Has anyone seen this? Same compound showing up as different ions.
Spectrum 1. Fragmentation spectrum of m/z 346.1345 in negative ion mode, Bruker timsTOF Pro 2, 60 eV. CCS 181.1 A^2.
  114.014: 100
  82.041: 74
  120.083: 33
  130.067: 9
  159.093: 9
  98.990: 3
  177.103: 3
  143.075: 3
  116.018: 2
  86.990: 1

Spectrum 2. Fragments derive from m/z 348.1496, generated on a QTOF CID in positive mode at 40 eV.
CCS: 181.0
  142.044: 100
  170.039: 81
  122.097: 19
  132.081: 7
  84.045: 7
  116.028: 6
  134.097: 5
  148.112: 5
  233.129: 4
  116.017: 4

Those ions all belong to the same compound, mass 347.1418 from 346.1345 as [M-H]-, 347.1423 from 348.1496 as [M+H]+.
formula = C16H21N5O2S
fragments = from the [M-H]- precursor, 159.093 C10H11N2-, 130.067 C9H8N-, 120.083 C8H10N-, 114.014 C3H4N3S-, 82.041 C3H4N3-
name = N-{[(2,6-dimethylphenyl)carbamoyl]methyl}-2-[(4-methyl-4H-1,2,4-triazol-3-yl)sulfanyl]propanamide
smiles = Cc1cccc(C)c1NC(=O)CNC(=O)C(C)Sc1nncn1C
